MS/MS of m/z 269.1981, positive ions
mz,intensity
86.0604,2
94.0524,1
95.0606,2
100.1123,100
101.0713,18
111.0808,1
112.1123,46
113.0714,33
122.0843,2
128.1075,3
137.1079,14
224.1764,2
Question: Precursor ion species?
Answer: [M+H]+
Question: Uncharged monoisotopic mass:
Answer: 268.1899
Question: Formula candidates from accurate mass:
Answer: C10H25FN4O3 (-0.9 ppm), C13H24N4O2 (+3.3 ppm), C8H25ClN8 (+6.5 ppm)
Question: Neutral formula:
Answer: C13H24N4O2
Question: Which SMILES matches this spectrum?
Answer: CC(C)CC(C)(NCc1nnc(C(C)C)o1)C(N)=O
Question: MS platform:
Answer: Bruker timsTOF Pro 2
Question: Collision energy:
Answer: 40 eV
Question: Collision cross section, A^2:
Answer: 167.4
